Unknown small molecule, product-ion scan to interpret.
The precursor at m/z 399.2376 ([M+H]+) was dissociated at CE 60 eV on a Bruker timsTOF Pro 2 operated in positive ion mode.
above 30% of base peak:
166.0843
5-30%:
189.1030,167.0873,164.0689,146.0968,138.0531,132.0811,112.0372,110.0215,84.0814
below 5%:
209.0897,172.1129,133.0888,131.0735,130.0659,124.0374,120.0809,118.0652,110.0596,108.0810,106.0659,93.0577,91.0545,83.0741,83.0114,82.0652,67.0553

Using [M+H]+, the arithmetic 399.2376 - 1.0073 gives 398.2303 Da for M.
Elemental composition C20H29F3N4O (+2.5 ppm, RDBE 7), picked from 63 formulas within 10 ppm.
Annotated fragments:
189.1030 C11H13N2O+, loss of C9H17F3N2
166.0843 C7H11F3N+, loss of C13H19N3O
164.0689 C7H9F3N+, loss of C13H21N3O
146.0968 C10H12N+, loss of C10H18F3N3O
138.0531 C5H7F3N+, loss of C15H23N3O
132.0811 C9H10N+, loss of C11H20F3N3O
112.0372 C3H5F3N+, loss of C17H25N3O
110.0215 C3H3F3N+, loss of C17H27N3O
84.0814 C5H10N+, loss of C15H20F3N3O; tetrahydropyridinium (piperidine type)
Parts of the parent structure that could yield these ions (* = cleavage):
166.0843 *C1CCN(CC(F)(F)F)CC1
164.0689 *C1CCN(CC(F)(F)F)CC1
Formula C20H29F3N4O - structure CN(c1ccccc1)C1CCN(C(=O)NC2CCN(CC(F)(F)F)CC2)CC1.
